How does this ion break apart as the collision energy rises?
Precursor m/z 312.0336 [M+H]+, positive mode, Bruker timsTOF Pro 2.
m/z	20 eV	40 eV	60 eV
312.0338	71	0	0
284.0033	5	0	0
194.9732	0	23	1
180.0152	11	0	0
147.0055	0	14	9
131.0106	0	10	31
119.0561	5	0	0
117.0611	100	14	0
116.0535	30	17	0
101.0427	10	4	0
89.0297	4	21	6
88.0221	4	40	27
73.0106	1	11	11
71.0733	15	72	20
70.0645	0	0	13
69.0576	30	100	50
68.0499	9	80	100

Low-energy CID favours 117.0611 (C5H11NS+), whereas high-energy CID favours 68.0499 (C4H6N+).
FRAGMENTS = 180.0152 C5H10NO2S2+; 131.0106 C6H2F3+; 117.0611 C5H11NS+; 116.0535 C5H10NS+; 89.0297 C3H7NS+; 88.0221 C3H6NS+; 73.0106 C3H5S+; 71.0733 C4H9N+
FORMULA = C11H12F3NO2S2
SMILES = O=S(=O)(c1cc(F)c(F)cc1F)N1CCCSCC1
